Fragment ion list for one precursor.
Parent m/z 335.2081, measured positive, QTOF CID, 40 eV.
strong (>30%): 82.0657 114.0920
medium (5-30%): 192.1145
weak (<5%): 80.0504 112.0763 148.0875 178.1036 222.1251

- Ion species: [M+H]+
- What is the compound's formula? C17H26N4O3
- Compound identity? (2S,4S)-4-methoxy-1-methyl-N-{[2-(morpholin-4-yl)pyridin-4-yl]methyl}pyrrolidine-2-carboxamide
- Canonical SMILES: O=C(NCc1ccnc(N2CCOCC2)c1)C1CC(OC)CN1C
